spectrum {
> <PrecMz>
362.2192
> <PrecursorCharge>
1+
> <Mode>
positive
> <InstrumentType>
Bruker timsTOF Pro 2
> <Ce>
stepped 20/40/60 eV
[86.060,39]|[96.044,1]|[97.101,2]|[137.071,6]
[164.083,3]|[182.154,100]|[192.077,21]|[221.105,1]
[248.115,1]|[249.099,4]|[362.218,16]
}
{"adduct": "[M+H]+", "neutral_mass": "361.2114", "precursor_ion": "C18H28N5O3+", "fragments": "192.077 C9H10N3O2+, 182.154 C11H20NO+, 86.060 C4H8NO+", "formula": "C18H27N5O3", "rdbe": "8", "groups": "amide; imidazole; pyrimidine", "smiles": "Cn1c(=O)c2c(ncn2CCCC(=O)NC2CCCCCC2)n(C)c1=O"}
